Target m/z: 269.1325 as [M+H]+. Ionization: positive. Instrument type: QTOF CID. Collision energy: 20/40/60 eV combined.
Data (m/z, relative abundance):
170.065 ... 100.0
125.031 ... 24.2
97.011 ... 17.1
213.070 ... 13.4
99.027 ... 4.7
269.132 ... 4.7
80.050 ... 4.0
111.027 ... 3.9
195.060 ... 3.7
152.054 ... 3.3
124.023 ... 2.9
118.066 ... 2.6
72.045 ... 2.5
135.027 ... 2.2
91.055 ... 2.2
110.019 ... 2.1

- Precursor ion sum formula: C13H21N2O2S+
- Which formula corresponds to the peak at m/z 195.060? C9H11N2OS+
- Best-fit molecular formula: C13H20N2O2S
- What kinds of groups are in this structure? urea, morpholine, thiophene
- Which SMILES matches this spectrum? C1C(c2cccs2)OCCN1C(=O)NC(C)(C)C
